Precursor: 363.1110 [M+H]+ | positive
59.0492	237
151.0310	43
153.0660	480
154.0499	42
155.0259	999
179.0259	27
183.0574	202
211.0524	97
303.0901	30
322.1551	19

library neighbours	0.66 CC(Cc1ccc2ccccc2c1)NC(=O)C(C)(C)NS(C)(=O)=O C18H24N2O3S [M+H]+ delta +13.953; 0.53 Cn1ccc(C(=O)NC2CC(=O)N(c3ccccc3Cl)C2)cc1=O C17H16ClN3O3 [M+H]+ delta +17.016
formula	C18H19ClN2O4
fragments	183.0574 C10H12ClO+, 155.0259 C8H8ClO+, 153.0660 C7H9N2O2+
smiles	CCC(NC(=O)c1cc(C2CC2)on1)(C(=O)OC)c1ccc(Cl)cc1
name	methyl 2-(4-chlorophenyl)-2-[(5-cyclopropyl-1,2-oxazol-3-yl)formamido]butanoate
instrument	Orbitrap ID-X
collision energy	NCE 20%
